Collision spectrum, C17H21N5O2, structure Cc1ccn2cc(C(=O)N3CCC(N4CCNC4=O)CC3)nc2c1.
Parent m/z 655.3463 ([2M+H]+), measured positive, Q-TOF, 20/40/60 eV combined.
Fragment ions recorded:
328.1773,1000 "C17H22N5O2+"
245.1049,29
242.1274,63 "C14H16N3O+"
159.0547,173 "C9H7N2O+"
